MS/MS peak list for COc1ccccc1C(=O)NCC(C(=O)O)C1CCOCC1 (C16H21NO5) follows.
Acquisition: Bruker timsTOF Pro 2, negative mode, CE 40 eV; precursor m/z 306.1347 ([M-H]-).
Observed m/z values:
strong (>30%): 150.056 [C8H8NO2-]
medium (5-30%): 136.039 [C7H6NO2-] 143.072 [C7H11O3-] 306.140
weak (<5%): 77.041 [C6H5-] 92.050 [C6H6N-]
